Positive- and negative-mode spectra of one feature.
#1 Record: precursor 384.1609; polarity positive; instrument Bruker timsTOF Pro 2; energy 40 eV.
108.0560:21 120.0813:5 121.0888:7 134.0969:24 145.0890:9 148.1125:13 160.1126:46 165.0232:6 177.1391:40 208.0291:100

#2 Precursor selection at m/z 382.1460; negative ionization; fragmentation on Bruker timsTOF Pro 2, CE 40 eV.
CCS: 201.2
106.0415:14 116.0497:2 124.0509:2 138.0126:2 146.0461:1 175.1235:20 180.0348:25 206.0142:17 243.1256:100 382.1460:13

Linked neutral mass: 383.1536 from 384.1609 as [M+H]+; 383.1533 from 382.1460 as [M-H]-
FORMULA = C18H21N7OS
FRAGMENTS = from the [M+H]+ precursor, 208.0291 C7H6N5OS+; 177.1391 C11H17N2+; 160.1126 C11H14N+; 134.0969 C9H12N+; 108.0560 C5H6N3+
SMILES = Cc1[nH]ncc1-c1nnc(NC(=O)N2Cc3ccccc3N(C)CC2C)s1
